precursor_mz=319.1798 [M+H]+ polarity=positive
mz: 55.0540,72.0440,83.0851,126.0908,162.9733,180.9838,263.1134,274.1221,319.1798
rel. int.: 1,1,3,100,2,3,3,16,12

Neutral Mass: 318.1726
Formula: C13H26N4O3S
Rdbe: 3
Smiles: CC1CCN(C(=O)N2CCN(S(=O)(=O)N(C)C)CC2)CC1
Instrument: Orbitrap ID-X
Collision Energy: NCE 20%
